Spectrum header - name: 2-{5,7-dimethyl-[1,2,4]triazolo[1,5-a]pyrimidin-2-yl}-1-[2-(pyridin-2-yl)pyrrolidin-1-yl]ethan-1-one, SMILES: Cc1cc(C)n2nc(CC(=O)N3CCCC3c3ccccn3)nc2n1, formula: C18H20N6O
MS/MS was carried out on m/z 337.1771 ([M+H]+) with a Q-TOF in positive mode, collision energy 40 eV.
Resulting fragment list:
189.0778 100 C9H9N4O+
161.0824 5 C8H9N4+
149.1079 33 C9H13N2+
134.0718 19
132.0810 4 C9H10N+
120.0814 4 C8H10N+
80.0494 9 C5H6N+
70.0651 3 C4H8N+
